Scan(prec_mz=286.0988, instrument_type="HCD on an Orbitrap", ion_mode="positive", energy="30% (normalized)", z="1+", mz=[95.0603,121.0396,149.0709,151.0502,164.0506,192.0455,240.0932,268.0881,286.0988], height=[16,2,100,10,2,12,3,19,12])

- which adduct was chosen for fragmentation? [M+H]+
- So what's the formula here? C15H12FN3O2
- Identify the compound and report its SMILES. O=C(Nc1cccnc1)C1CC(c2ccc(F)cc2)=NO1
